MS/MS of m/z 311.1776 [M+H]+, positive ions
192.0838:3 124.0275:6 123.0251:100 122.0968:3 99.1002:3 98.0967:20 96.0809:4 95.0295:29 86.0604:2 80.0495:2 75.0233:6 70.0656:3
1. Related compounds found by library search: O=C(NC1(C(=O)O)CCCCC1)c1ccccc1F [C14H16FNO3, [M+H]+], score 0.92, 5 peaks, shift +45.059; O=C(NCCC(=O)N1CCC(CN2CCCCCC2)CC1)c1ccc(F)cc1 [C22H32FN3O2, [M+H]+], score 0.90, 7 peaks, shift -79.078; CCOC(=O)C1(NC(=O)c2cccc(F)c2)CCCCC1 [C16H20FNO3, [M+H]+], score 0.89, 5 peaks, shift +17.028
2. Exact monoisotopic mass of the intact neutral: 310.1693
3. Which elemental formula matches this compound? C16H23FN2O3
4. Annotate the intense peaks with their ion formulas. 123.0251 C7H4FO+; 98.0967 C6H12N+; 96.0809 C6H10N+; 95.0295 C6H4F+; 75.0233 C6H3+
5. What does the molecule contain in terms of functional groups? amide; alcohol; methoxy; tertiary amine; benzene ring; piperidine; aryl fluoride
6. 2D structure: COCC(O)CN1CCC(NC(=O)c2ccccc2F)CC1
7. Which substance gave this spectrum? 2-fluoro-N-[1-(2-hydroxy-3-methoxypropyl)piperidin-4-yl]benzamide
8. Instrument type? Bruker timsTOF Pro 2
9. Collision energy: 60 eV
10. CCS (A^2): 173.6
